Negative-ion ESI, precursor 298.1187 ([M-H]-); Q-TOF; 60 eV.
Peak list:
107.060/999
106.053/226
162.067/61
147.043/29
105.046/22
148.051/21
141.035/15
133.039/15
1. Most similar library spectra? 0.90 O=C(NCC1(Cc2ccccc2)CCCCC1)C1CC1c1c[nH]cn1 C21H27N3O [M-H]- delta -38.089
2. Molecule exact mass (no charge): 299.1270
3. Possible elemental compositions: C13H21ClF3NO (-1.3 ppm), C16H17N3O3 (-3.4 ppm), C10H22ClN3O5 (+3.9 ppm), C9H17N9OS (-5.7 ppm), C15H22ClNO3 (-9.5 ppm); 32 CHNOPSFCl formulas within 10 ppm
4. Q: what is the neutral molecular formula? C16H17N3O3
5. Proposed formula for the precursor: C16H16N3O3-
6. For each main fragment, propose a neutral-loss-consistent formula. 162.067 C8H8N3O-; 107.060 C6H7N2-
7. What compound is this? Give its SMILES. Cc1ncc(C(=O)N(C)Cc2ccc(C(=O)O)cc2)c(C)n1
